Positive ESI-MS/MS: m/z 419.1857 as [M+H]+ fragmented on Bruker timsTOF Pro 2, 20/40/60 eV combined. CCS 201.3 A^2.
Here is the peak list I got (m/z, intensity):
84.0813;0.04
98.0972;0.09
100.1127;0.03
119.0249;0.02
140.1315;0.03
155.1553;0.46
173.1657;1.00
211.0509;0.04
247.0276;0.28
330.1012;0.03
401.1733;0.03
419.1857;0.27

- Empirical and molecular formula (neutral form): C21H27ClN4O3
- Deduced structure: CC1CN(C(=O)Nc2ccnc(Oc3ccccc3Cl)c2)CCN1CC(C)(C)O
